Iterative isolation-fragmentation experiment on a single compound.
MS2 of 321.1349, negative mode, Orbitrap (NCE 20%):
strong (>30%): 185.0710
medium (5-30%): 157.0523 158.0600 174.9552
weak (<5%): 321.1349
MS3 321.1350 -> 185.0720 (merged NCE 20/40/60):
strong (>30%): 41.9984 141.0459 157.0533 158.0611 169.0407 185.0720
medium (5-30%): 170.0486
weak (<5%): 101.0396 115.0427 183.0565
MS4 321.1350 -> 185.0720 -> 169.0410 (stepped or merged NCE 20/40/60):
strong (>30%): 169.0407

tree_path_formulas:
C18H17N4O2- -(C7H8N2O)-> C11H9N2O- -(CH4)-> C10H5N2O-
Q: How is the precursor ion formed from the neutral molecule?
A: [M-H]-
Q: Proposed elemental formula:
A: C18H18N4O2
Q: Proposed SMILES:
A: O=C(Cn1cc(-c2ccccc2)ncc1=O)NCCn1cccc1
